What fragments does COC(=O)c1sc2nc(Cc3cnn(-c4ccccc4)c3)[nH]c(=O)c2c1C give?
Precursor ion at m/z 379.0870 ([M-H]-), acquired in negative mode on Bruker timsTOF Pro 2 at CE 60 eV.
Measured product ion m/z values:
5–30 %: 189.0131 226.0077 162.9972 136.9940 274.0293 201.0130 135.0024 292.0542 107.9915 286.0270 | > 30 %: 216.0237 227.0160
CCS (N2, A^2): 197.0
